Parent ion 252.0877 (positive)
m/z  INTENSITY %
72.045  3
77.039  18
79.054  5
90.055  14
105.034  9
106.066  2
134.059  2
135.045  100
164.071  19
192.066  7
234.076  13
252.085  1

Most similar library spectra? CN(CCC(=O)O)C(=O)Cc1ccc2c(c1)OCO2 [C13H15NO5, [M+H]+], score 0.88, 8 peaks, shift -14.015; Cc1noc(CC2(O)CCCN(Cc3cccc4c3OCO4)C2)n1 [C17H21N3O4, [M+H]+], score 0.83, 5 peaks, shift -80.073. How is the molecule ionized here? [M+H]+. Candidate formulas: C7H14ClF4N3 (-3.2 ppm), C12H13NO5 (+4.2 ppm), C10H15F2NO2S (+5.0 ppm), C12H14ClN3O (-8.4 ppm); 16 CHNOPSFCl formulas within 10 ppm. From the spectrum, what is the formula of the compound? C12H13NO5. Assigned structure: O=C(O)CCNC(=O)Cc1ccc2c(c1)OCO2. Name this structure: 3-[2-(1,3-dioxaindan-5-yl)acetamido]propanoic acid. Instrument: Bruker timsTOF Pro 2. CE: 20/40/60 eV combined. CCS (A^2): 156.1.
